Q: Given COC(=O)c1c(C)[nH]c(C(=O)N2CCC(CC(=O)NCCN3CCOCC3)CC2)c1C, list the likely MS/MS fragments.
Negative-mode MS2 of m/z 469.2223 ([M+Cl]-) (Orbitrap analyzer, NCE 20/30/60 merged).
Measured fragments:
+++ [30-100%]: m/z 195.0764, 433.2459
++ [5-30%]: m/z 141.1025, 152.0709, 221.0922, 254.1872, 303.1331, 469.2228
